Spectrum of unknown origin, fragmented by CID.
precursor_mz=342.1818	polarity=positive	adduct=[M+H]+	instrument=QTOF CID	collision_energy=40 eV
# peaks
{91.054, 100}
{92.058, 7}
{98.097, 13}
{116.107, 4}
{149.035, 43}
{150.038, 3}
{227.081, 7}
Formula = C19H23N3O3
Smiles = n1ccc(NC(=O)N2CCC(C(C)O)C2)cc1OCc1ccccc1
